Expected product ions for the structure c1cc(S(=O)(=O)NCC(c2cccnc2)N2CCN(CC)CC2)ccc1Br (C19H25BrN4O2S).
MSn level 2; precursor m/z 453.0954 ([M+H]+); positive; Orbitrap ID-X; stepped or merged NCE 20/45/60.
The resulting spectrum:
+++, 30-100%: 72.081 [C4H10N+]; 115.123 [C6H15N2+]; 119.060 [C7H7N2+]; 172.960; 182.955; 218.911 [C6H4BrO2S+]; 453.095 [C19H26BrN4O2S+] | ++, 5-30%: 58.065 [C3H8N+]; 94.041; 99.091 [C5H11N2+]; 113.107 [C6H13N2+]; 338.980 [C13H12BrN2O2S+]
